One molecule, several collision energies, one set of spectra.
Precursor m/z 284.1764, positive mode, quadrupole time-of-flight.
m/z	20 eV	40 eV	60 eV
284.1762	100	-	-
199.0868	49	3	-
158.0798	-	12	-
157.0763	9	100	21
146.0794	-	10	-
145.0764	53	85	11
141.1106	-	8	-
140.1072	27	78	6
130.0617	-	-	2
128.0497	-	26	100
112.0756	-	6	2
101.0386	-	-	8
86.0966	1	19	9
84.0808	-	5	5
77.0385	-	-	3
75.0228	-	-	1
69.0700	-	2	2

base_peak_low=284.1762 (C17H22N3O+); base_peak_high=128.0497 (C9H6N+)
- Precursor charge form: [M+H]+
- Main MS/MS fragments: 199.0868 C12H11N2O+, 157.0763 C10H9N2+, 145.0764 C9H9N2+, 140.1072 C8H14NO+, 128.0497 C9H6N+, 86.0966 C5H12N+
- Provide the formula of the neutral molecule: C17H21N3O
- What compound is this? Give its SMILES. O=C(CCNc1ccc2ccccc2n1)N1CCCCC1
